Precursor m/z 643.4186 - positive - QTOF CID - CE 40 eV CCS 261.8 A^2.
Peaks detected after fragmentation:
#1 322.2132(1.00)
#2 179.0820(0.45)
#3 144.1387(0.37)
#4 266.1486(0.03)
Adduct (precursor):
[2M+H]+
What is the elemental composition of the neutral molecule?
C17H27N3O3
Can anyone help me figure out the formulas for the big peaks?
322.2132 C17H28N3O3+; 179.0820 C9H11N2O2+; 144.1387 C8H18NO+
Canonical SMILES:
Cc1nc(C(C)C)[nH]c(=O)c1C(=O)N1CCC(OCC(C)C)C1
